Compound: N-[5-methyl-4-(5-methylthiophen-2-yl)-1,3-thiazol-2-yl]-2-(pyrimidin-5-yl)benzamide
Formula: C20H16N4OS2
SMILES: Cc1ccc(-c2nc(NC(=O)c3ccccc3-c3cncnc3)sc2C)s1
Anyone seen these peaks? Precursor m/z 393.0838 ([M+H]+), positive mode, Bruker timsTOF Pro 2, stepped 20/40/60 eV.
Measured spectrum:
**above 30% of base peak** 128.0505 183.0562 [C11H7N2O+] 393.0854 [C20H17N4OS2+]
**5-30%** 101.0395 155.0615 [C10H7N2+] 156.0454 366.0733
**below 5%** 77.0391 [C6H5+] 146.0609 211.0363 [C9H11N2S2+] 375.0739 [C20H15N4S2+]
CCS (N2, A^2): 193.1
